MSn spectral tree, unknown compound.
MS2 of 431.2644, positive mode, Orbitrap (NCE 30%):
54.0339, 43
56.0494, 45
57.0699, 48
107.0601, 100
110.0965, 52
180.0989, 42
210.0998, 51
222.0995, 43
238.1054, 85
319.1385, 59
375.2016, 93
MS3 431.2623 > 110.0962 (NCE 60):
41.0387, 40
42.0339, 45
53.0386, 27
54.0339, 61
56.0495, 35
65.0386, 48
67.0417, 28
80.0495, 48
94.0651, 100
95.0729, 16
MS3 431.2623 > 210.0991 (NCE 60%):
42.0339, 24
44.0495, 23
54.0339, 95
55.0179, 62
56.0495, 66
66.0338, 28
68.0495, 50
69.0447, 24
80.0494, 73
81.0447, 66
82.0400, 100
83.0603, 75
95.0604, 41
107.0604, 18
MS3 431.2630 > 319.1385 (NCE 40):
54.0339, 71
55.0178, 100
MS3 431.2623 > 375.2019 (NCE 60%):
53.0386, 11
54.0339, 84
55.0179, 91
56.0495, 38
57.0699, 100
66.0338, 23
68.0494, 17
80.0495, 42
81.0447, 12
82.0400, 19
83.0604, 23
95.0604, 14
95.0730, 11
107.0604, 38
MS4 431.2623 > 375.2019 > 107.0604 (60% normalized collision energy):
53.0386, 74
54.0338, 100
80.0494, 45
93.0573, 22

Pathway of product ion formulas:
C19H31N10O2+ -(C8H16)-> C11H15N10O2+
C19H31N10O2+ -(C4H8)-> C15H23N10O2+ -(C9H16N8O2)-> C6H7N2+
1. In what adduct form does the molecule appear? [M+H]+
2. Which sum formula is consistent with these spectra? C19H30N10O2
3. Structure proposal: CC(C)(C)n1cc(CN(Cc2cn(CC(=O)O)nn2)Cc2cn(C(C)(C)C)nn2)nn1
4. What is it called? BTTAA
